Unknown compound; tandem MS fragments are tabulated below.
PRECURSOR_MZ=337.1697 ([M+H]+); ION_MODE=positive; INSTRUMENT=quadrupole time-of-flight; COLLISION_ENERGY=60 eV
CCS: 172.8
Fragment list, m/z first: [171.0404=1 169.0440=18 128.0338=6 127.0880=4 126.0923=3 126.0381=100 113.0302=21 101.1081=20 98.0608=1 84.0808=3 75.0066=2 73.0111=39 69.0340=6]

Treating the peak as [M+H]+ leaves a neutral of 337.1697 - 1.0073 = 336.1624 Da.
Candidates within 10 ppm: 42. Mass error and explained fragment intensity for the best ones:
C16H24N4O2S +1.3 ppm, 96%
C13H25FN4O3S -2.1 ppm, 96%
C14H29N2O3PS -3.6 ppm, 93%
Candidate C16H24N4O2S preferred (+1.3 ppm, RDBE 7); candidates such as C13H25FN4O3S achieve the same coverage only with more heteroatom kinds.
Observed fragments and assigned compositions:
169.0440 C7H9N2OS+, loss of C9H16N2O
127.0880 C6H11N2O+, loss of C10H14N2OS
126.0381 C6H8NS+, loss of C10H17N3O2
113.0302 C5H7NS+, loss of C11H18N3O2
101.1081 C5H13N2+, loss of C11H12N2O2S
84.0808 C5H10N+, loss of C11H15N3O2S
69.0340 C4H5O+, loss of C12H20N4OS
Give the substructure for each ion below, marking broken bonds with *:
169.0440 *C(=O)NCCc1ncc(C)s1
126.0381 *CCc1ncc(C)s1
113.0302 *Cc1ncc(C)s1
101.1081 *N1CCCN(*)CC1
It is 4-cyclopropanecarbonyl-N-[2-(5-methyl-1,3-thiazol-2-yl)ethyl]-1,4-diazepane-1-carboxamide, C16H24N4O2S; SMILES string Cc1cnc(CCNC(=O)N2CCCN(C(=O)C3CC3)CC2)s1.
